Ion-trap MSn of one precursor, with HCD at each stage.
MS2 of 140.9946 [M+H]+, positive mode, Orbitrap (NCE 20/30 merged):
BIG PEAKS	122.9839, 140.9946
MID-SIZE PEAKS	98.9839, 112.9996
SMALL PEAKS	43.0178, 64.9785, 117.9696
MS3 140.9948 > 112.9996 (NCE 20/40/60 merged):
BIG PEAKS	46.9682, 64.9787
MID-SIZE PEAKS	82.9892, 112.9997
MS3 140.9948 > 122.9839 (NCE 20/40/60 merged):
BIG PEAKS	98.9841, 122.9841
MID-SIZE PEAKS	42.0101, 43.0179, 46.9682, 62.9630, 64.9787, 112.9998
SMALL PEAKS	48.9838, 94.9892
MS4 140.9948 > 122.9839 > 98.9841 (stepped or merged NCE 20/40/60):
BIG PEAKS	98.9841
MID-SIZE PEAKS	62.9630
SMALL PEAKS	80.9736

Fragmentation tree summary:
C2H6O5P+ -(CO)-> CH6O4P+
C2H6O5P+ -(H2O)-> C2H4O4P+ -(C2)-> H4O4P+
1. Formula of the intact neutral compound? C2H5O5P
2. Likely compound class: Organic acids and derivatives > Organic phosphonic acids and derivatives > Organic phosphonic acids
3. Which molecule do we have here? Phosphonoacetic acid
4. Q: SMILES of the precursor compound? O=C(O)CP(=O)(O)O
